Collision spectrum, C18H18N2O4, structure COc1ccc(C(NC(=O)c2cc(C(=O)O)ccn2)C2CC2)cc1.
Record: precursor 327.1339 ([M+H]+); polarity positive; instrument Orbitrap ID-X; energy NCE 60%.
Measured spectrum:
Ion m/z	91.0541	146.0726	78.0337	121.0647	161.0961	139.0502	129.0698	208.0759	106.0286	128.0620	107.0490	105.0698
RA	100	59	51	48	48	46	42	41	29	24	24	23
assignment	C7H7+	C10H10O+	C5H4N+	C8H9O+	C11H13O+	C6H7N2O2+	C10H9+	-	C6H4NO+	C10H8+	C7H7O+	C8H9+
